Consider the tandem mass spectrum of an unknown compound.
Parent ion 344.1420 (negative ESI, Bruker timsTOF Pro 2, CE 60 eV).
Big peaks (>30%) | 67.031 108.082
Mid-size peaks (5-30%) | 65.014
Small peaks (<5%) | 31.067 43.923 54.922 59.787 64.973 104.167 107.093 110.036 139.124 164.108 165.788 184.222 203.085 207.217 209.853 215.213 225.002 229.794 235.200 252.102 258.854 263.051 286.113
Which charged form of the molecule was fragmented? [M-H]-. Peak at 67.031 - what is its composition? C3H3N2-. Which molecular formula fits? C18H20FN3O3. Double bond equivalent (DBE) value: 10. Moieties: carboxylic acid, amide, benzene ring, pyrazole, aryl fluoride. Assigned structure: O=C(NCC(C(=O)O)c1ccc(F)cc1)c1ccnn1C1CCCC1.
